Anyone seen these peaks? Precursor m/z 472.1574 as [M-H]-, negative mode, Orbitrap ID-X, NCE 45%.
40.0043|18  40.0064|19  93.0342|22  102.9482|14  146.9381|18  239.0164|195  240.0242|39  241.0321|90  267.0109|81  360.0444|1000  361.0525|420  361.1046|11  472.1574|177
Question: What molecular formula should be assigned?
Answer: C28H27NO4S
Question: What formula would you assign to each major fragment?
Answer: 361.0525 C21H13O4S-, 267.0109 C15H7O3S-, 241.0321 C14H9O2S-, 240.0242 C14H8O2S-, 239.0164 C14H7O2S-
Question: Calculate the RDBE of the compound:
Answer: 16
Question: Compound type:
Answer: Organic oxygen compounds > Organooxygen compounds > Carbonyl compounds
Question: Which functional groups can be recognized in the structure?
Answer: ketone; phenol; tertiary amine; benzene ring; piperidine; thiophene
Question: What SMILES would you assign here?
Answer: O=C(c1ccc(OCCN2CCCCC2)cc1)c1c(-c2ccc(O)cc2)sc2cc(O)ccc12
Question: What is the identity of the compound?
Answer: raloxifene
